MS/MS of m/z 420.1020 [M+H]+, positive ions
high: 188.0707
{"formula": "C19H18FN3O5S", "precursor_ion": "C19H19FN3O5S+", "rdbe": "12", "smiles": "Cc1ccc2c(c1)C(=O)N(C(C)C(=O)Nc1ccc(F)c(NS(C)(=O)=O)c1)C2=O", "instrument": "Orbitrap ID-X", "collision_energy": "NCE 20"}
